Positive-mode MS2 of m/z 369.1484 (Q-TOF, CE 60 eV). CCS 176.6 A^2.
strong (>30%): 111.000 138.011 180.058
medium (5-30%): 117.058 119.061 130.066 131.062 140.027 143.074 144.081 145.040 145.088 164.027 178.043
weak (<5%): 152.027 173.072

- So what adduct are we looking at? [M+H]+
- Which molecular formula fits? C20H21ClN4O
- Proposed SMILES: O=C(CCn1cnc2ccccc21)NC1CCN(c2cccc(Cl)c2)C1
